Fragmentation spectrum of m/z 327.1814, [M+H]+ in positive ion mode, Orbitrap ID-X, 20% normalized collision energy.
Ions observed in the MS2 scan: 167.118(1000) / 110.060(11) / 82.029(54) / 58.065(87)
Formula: C18H22N4O2
Smiles: CCc1nocc1CN(C)C(C)c1nnc(-c2cccc(C)c2)o1
